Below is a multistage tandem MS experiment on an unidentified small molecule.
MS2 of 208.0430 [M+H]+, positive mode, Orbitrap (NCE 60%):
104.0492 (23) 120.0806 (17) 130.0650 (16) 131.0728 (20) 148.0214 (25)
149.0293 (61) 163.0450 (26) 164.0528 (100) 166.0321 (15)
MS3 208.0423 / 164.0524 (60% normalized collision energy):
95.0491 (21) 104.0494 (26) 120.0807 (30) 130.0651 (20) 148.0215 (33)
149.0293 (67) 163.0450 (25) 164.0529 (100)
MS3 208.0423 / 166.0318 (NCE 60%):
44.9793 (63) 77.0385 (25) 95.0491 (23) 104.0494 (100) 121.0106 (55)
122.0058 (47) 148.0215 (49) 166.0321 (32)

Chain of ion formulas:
C10H10NO2S+, minus CO2 gives C9H10NS+
C10H10NO2S+, minus C2H2O gives C8H8NOS+
Formula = C10H9NO2S
Smiles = Cc1cc(C)c2cc(C(=O)O)sc2n1
